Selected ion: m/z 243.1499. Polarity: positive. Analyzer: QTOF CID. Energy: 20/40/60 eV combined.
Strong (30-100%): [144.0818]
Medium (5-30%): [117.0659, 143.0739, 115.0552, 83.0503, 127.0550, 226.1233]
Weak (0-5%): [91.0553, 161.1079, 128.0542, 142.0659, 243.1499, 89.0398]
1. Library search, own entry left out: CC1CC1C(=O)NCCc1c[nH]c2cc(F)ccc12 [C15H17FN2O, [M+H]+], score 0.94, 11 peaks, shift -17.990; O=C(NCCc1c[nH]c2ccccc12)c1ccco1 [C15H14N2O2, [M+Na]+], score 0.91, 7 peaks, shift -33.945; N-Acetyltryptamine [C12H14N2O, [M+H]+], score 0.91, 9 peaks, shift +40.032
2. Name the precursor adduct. [M+H]+
3. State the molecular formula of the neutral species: C15H18N2O
4. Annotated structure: c1ccc2[nH]cc(CCNC(=O)C3CC3C)c2c1
